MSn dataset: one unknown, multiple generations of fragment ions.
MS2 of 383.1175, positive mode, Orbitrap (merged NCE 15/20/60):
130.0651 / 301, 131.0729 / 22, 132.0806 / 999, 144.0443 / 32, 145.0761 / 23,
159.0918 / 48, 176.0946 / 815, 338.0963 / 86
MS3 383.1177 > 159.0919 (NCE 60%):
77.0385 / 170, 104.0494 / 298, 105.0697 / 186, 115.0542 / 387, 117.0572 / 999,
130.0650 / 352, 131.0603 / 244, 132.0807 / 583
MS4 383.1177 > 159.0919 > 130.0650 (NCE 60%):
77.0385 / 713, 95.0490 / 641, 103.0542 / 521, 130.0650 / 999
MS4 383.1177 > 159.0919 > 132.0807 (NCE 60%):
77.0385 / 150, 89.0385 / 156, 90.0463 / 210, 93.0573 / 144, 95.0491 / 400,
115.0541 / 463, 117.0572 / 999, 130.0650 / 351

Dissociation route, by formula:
C19H19N4O3S+ -(C9H8N2O3S)-> C10H11N2+ -(CH3N)-> C9H8N+
C19H19N4O3S+ -(C9H8N2O3S)-> C10H11N2+ -(CHN)-> C9H10N+
1. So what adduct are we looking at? [M+H]+
2. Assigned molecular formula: C19H18N4O3S
3. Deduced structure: NC(=O)C1CCN(S(=O)(=O)c2cnn(-c3ccccc3)c2)c2ccccc21
